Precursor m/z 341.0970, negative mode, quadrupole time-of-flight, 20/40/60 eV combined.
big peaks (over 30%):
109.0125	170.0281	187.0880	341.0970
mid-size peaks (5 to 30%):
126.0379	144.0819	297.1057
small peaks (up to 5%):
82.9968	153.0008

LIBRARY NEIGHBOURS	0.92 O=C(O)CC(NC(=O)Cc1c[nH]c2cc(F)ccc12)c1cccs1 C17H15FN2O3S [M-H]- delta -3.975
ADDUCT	[M-H]-
NEUTRAL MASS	342.1038
FORMULA	C18H18N2O3S
GROUPS	carboxylic acid, amide, benzene ring, indole, thiophene
SMILES	Cc1cccc2c(CC(=O)NC(CC(=O)O)c3cccs3)c[nH]c12
